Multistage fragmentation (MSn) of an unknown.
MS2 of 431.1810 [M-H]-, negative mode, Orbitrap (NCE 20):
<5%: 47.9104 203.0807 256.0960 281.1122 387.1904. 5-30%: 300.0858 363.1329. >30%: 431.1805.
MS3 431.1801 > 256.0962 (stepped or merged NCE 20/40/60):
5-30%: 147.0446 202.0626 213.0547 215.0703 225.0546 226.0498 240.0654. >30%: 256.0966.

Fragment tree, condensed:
C22H27N2O7- -(C7H13NO4)-> C15H14NO3-
formula	C22H28N2O7
name	EiM07-28458
smiles	Cc1c(CCC(=O)NCC(=O)NC(CC(C)C)C(=O)O)c(=O)oc2c(C)c(O)ccc12
